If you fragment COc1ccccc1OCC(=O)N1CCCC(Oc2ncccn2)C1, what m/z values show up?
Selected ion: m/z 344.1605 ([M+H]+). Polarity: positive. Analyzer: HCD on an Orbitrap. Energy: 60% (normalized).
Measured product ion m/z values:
ABUNDANT:
84.0805 [C5H10N+], 122.0359
LESS ABUNDANT:
68.0492 [C4H6N+], 82.0648 [C5H8N+], 83.0726 [C5H9N+], 96.0805 [C6H10N+], 97.0883 [C6H11N+], 109.0645 [C7H9O+], 125.0594 [C7H9O2+], 125.0832 [C7H11NO+], 137.0595 [C8H9O2+]
LOW ABUNDANCE:
56.0493 [C3H6N+], 67.0539 [C5H7+], 69.0570 [C4H7N+], 79.0539 [C6H7+], 95.0489 [C6H7O+], 107.0489 [C7H7O+], 110.0597 [C6H8NO+], 121.0282 [C7H5O2+], 155.0700
